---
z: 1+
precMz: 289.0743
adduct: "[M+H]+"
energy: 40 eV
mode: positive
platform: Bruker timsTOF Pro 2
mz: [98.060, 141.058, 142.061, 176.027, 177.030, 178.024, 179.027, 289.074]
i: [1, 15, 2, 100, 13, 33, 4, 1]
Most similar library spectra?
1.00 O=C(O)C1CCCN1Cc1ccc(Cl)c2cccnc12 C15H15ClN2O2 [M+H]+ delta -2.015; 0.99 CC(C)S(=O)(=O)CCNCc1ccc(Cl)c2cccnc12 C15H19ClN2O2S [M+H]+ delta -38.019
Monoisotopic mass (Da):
288.0666
Which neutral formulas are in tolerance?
C15H13ClN2O2 (+1.6 ppm), C7H11F3N4O5 (-3.9 ppm), C8H16O11 (-7.8 ppm), C10H15F3O4S (+9.4 ppm), C8H18ClN2O5P (+9.9 ppm); 51 CHNOPSFCl formulas within 10 ppm
Chemical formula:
C15H13ClN2O2
Best-matching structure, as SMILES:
CC1CC(=O)N(Cc2ccc(Cl)c3cccnc23)C1=O
